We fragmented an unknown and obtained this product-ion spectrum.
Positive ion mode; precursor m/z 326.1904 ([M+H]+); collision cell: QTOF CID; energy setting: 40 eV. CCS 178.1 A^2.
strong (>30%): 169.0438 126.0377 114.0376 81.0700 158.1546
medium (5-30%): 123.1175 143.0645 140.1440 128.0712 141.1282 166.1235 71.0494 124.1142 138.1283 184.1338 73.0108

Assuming [M+H]+, subtracting the adduct gives 326.1904 - 1.0073 = 325.1831 Da for the neutral.
Within 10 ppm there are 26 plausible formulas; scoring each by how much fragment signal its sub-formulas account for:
C13H28FN3O3S -1.3 ppm, 57%
C16H27N3O2S +2.2 ppm, 98%
C14H29FNO4P +4.0 ppm, 62%
C11H28ClN7S +4.9 ppm, 59%
C9H24FN9OS +7.0 ppm, 70%
The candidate C16H27N3O2S wins on explained fragment intensity; error +2.2 ppm, RDBE 5.
Subformula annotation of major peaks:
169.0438 C7H9N2OS+, loss of C9H19NO
158.1546 C9H20NO+, loss of C7H8N2OS
143.0645 C6H11N2S+, loss of C10H17NO2
126.0377 C6H8NS+, loss of C10H20N2O2
123.1175 C9H15+, loss of C7H13N3O2S
114.0376 C5H8NS+, loss of C11H20N2O2
81.0700 C6H9+, loss of C10H19N3O2S
Product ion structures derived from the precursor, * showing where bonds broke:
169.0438 *C(=O)NCCc1ncc(C)s1
158.1546 *N1CCCC1(CO)CC(C)C
143.0645 *NCCc1ncc(C)s1
126.0377 *CCc1ncc(C)s1
Taken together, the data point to Cc1cnc(CCNC(=O)N2CCCC2(CO)CC(C)C)s1 (C16H27N3O2S).
